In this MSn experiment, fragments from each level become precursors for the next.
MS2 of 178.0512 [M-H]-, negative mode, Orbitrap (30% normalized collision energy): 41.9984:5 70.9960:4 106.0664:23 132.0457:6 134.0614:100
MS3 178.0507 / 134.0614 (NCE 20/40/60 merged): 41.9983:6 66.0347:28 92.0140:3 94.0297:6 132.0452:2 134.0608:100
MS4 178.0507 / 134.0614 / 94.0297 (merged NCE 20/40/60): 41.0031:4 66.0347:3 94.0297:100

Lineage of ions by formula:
C9H8NO3-, minus CO2 gives C8H8NO-, minus C3H4 gives C5H4NO-
Give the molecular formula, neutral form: C9H9NO3
SMILES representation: O=C(O)c1cc(C2CC2)[nH]c(=O)c1
Annotated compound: 6-cyclopropyl-2-oxo-1,2-dihydropyridine-4-carboxylic acid
